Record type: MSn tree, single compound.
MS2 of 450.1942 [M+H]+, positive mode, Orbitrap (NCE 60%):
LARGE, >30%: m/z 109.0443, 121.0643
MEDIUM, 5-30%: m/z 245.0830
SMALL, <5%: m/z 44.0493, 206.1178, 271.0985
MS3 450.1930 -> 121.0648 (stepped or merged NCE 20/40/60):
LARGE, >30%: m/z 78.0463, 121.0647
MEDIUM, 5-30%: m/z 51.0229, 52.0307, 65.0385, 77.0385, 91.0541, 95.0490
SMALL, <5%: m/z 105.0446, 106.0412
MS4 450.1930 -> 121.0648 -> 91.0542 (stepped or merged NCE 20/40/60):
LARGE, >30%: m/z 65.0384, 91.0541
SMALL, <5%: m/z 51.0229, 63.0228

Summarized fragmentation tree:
C24H25FN5O3+ -(C16H16FN5O2)-> C8H9O+ -(CH2O)-> C7H7+
{"formula": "C24H24FN5O3", "smiles": "COc1ccc(CCC(=O)NCCn2ncc3c(=O)n(Cc4ccccc4F)cnc32)cc1"}
